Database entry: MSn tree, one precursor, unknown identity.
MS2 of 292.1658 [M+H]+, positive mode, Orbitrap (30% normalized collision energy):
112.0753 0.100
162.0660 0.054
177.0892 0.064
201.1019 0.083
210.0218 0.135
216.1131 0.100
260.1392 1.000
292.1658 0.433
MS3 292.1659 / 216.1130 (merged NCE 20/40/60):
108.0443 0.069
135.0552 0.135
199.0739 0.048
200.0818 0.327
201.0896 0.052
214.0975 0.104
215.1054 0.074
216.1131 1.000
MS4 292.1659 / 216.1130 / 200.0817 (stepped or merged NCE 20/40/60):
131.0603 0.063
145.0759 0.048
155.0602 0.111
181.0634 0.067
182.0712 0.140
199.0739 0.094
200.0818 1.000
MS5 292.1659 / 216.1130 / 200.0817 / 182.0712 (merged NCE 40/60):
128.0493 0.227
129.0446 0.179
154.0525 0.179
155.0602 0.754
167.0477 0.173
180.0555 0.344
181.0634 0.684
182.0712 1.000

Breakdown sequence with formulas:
C15H22N3O3+, minus C3H8O2 gives C12H14N3O+, minus CH4 gives C11H10N3O+, minus H2O gives C11H8N3+
{"formula": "C15H21N3O3", "smiles": "c1(C)noc2nc(C)cc(NCC3(OC)CCOCC3)c12"}
